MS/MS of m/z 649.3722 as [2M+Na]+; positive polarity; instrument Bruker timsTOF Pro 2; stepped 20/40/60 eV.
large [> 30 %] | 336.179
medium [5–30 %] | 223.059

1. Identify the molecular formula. C17H23N5O
2. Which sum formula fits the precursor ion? C34H46N10NaO2+
3. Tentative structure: CCC1CCCN(C(=O)NCc2ccnc(-n3cccn3)c2)C1
